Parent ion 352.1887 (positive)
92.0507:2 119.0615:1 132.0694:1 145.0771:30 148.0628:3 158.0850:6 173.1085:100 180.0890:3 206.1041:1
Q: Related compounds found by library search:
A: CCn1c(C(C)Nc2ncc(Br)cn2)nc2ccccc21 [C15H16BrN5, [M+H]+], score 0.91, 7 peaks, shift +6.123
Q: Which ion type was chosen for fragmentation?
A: [M+H]+
Q: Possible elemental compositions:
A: C12H26ClF4N5 (+0.4 ppm), C20H24F3NO (+1.2 ppm), C18H21N7O (+1.9 ppm), C11H26N7O4P (+8.6 ppm), C19H26FNO4 (-9.0 ppm); 40 CHNOPSFCl formulas within 10 ppm
Q: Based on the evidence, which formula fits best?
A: C18H21N7O
Q: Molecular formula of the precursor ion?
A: C18H22N7O+
Q: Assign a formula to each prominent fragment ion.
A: 180.0890 C7H10N5O+; 173.1085 C11H13N2+; 158.0850 C10H10N2+; 145.0771 C9H9N2+
Q: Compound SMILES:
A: CC(Nc1cc(COC)nc2ncnn12)c1nc2ccccc2n1CC
Q: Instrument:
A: Bruker timsTOF Pro 2
Q: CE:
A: 40 eV
Q: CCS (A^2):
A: 189.2
